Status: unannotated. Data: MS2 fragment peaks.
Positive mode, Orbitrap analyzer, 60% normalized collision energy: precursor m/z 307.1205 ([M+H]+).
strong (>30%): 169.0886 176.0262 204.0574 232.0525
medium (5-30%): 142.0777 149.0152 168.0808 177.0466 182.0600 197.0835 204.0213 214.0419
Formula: C16H19ClN2O2
Groups: amide, methoxy, benzene ring, aryl chloride
Smiles: CCn1cc(-c2ccc(Cl)cc2)cc1C(=O)NCCOC
